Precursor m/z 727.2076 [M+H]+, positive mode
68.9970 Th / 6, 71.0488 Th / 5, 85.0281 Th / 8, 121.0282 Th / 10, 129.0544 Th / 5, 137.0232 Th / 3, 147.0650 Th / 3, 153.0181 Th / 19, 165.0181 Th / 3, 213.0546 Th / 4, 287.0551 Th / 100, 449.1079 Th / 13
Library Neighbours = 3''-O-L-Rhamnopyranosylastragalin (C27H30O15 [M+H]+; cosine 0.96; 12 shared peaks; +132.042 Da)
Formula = C32H38O19
Precursor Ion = C32H39O19+
Fragments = 449.1079 C21H21O11+, 287.0551 C15H11O6+, 153.0181 C7H5O4+, 121.0282 C7H5O2+, 85.0281 C4H5O2+
Diagnostic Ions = 153.0181 = flavonoid A-ring RDA ion (1,3A+)
Np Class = Shikimates and Phenylpropanoids / Flavonoids / Flavonols
Groups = phenol, alcohol, glycoside, benzene ring
Smiles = OC1C(OCC2OC(Oc3c(-c4ccc(O)cc4)oc4cc(O)cc(O)c4c3=O)C(OC3OCC(O)C(O)C3O)C(O)C2O)OC(C)C(O)C1O
Name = Camelliaside B
Main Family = Fabaceae
Instrument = Orbitrap ID-X, MSn scans merged into one pseudo-MS2
Collision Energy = merged NCE 15/20/40/60
